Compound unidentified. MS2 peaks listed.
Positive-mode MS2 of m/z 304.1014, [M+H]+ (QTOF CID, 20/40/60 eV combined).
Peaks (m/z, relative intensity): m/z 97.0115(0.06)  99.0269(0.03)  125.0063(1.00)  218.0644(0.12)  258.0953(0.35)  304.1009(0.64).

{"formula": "C16H17NO3S", "smiles": "Cc1ccc(C(=O)Nc2ccc(C(C)(C)C(=O)O)cc2)s1"}
